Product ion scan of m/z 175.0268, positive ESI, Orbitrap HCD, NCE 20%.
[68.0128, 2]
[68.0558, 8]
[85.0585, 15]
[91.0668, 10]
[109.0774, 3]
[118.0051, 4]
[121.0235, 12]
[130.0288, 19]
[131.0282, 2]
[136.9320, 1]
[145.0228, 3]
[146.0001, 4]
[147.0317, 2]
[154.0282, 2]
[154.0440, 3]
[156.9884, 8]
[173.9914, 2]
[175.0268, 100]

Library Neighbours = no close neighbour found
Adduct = [M+H]+
Formula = C6H7ClN2O2
Groups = methoxy, aryl chloride
Smiles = COc1cc(Cl)nnc1OC
Name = 6-CHLORO-3,4-DIMETHOXYPYRIDAZINE
